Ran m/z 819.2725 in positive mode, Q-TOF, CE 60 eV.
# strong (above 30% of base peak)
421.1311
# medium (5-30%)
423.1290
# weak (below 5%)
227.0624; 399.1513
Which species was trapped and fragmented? [2M+Na]+. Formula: C20H22N4O3S.
